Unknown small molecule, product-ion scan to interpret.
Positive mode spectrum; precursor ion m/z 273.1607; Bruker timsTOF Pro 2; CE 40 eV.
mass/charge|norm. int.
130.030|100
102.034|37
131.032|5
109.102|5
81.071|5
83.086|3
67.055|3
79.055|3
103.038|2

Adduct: [M+H]+
Neutral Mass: 272.1525
Precursor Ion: C16H21N2O2+
Fragments: 130.030 C8H4NO+, 109.102 C8H13+, 102.034 C7H4N+, 83.086 C6H11+, 81.071 C6H9+
Formula: C16H20N2O2
Rdbe: 8
Groups: amide; nitrile; benzene ring
Smiles: CC(C)C1OCCC1CNC(=O)c1ccc(C#N)cc1
Name: 4-cyano-N-{[(2R,3R)-2-(propan-2-yl)oxolan-3-yl]methyl}benzamide
